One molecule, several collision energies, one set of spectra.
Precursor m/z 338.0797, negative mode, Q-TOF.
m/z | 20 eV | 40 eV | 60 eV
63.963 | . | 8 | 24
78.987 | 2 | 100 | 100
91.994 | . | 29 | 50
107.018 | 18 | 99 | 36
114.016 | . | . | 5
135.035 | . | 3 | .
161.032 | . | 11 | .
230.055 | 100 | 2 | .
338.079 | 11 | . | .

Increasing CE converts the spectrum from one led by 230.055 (C9H7F3N3O-) to one led by 78.987 (CH3O2S-).
- Which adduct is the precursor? [M-H]-
- Fragment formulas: 230.055 C9H7F3N3O-, 161.032 C6H4F3N2-, 107.018 C3H7O2S-, 78.987 CH3O2S-, 63.963 O2S-
- What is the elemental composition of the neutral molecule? C12H16F3N3O3S
- What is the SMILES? N(CCNC(=O)C(C)S(C)(=O)=O)c1ccc(C(F)(F)F)cn1
